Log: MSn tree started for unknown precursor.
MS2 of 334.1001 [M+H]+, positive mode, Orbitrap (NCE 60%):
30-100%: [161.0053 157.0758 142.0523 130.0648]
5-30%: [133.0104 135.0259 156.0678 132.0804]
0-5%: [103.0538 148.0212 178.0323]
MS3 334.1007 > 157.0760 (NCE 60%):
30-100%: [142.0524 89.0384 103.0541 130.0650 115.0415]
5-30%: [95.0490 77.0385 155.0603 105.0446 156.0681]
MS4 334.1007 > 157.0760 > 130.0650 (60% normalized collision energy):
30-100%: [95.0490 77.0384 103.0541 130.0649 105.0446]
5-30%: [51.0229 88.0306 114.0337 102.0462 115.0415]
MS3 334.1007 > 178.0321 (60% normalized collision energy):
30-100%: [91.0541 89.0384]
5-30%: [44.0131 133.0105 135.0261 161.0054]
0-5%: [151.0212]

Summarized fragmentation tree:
C19H16N3OS+ -(C9H7NOS)-> C10H9N2+ -(CHN)-> C9H8N+
C19H16N3OS+ -(C10H8N2)-> C9H8NOS+
1. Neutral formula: C19H15N3OS
2. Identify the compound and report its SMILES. Cc1[nH]c2ccccc2c1C=NNC(=O)c1csc2ccccc12
